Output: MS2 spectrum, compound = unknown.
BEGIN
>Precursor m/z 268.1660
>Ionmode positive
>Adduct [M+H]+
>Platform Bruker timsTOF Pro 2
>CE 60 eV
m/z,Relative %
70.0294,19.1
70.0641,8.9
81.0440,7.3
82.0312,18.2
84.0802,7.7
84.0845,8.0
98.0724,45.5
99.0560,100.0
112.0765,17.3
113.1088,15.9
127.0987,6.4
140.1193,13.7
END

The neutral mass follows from [M+H]+ as 268.1660 - 1.0073 = 267.1587 Da.
Within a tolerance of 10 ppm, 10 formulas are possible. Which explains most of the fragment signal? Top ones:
C13H21N3O3 +1.6 ppm, 87%
C11H23F2N3S +2.4 ppm, 31%
C11H26NO4P -4.6 ppm, 27%
C7H22N7O2P +5.5 ppm, 84%
C11H18FN7 -7.7 ppm, 80%
Tied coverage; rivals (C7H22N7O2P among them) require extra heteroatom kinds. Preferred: C13H21N3O3, +1.6 ppm, RDBE 5.
Fragment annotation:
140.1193 C7H14N3+, loss of C6H8O3
113.1088 C6H13N2+, loss of C7H9NO3
112.0765 C6H10NO+, loss of C7H12N2O2
99.0560 C4H7N2O+, loss of C9H15NO2
84.0802 C5H10N+, loss of C8H12N2O3
82.0312 C4H4NO+, loss of C9H18N2O2
81.0440 C4H5N2+, loss of C9H17NO3
70.0641 C4H8N+, loss of C9H14N2O3; pyrrolinium (proline/pyrrolidine immonium)
70.0294 C3H4NO+, loss of C10H18N2O2
Portions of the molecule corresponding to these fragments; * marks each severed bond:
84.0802 *CCN(*)C(C)C
82.0312 *C1CCN(*)C1=O
70.0641 *CN(*)C(C)C
In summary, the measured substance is CC(C)N1CCC(n2nc(C(C)(C)C)oc2=O)C1=O, of composition C13H21N3O3.
